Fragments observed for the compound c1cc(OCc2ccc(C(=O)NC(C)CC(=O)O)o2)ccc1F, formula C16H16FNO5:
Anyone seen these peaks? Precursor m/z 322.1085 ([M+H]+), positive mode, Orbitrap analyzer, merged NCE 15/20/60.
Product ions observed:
    m/z 115.0540 intensity 34
    m/z 135.0603 intensity 26
    m/z 149.0396 intensity 31
    m/z 219.0452 intensity 75 annotation C12H8FO3+
    m/z 236.0717 intensity 25 annotation C12H11FNO3+
    m/z 262.0872 intensity 100 annotation C14H13FNO3+
    m/z 304.0979 intensity 73 annotation C16H15FNO4+
    m/z 322.1082 intensity 32 annotation C16H17FNO5+
